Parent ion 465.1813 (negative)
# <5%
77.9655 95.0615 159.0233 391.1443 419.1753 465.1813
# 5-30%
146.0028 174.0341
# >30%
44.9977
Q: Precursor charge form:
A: [M+HCOO]-
Q: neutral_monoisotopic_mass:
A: 420.1831
Q: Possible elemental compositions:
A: C20H28N4O4S (-0.1 ppm), C18H36ClF2O2PS (+0.2 ppm), C24H20N8 (+4.8 ppm); 74 CHNOPSFCl formulas within 5 ppm
Q: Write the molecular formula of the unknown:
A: C20H28N4O4S
Q: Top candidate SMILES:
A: CCOc1ccc(CNC(=O)C2CCN(S(=O)(=O)c3cn(CC)cn3)CC2)cc1
Q: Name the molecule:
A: N-[(4-ETHOXYPHENYL)METHYL]-1-[(1-ETHYL-1H-IMIDAZOL-4-YL)SULFONYL]PIPERIDINE-4-CARBOXAMIDE
Q: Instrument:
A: Orbitrap ID-X, MSn scans merged into one pseudo-MS2
Q: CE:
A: merged NCE 15/20/40/60
